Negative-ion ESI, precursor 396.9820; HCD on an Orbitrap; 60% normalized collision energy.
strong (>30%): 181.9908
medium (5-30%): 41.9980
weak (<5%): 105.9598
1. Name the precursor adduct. [M-H]-
2. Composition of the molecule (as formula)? C16H12Cl2N2O4S
3. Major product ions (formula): 41.9980 CNO-
4. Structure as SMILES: C(CN1C(=O)c2ccccc2S1(=O)=O)C(=O)Nc1cc(Cl)ccc1Cl
